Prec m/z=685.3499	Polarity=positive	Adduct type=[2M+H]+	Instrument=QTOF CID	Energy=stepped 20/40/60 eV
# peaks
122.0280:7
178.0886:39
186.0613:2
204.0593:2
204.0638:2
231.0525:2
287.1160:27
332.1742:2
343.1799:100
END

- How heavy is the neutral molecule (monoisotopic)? 342.1726
- Annotate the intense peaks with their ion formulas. 343.1799 C15H27N4O3S+, 287.1160 C11H19N4O3S+, 178.0886 C7H16NO2S+
- Predicted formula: C15H26N4O3S
- RDBE: 5
- Structure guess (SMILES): CC(C)(C)n1cc(NC(=O)N2CCC(C)(C)S(=O)(=O)CC2)cn1
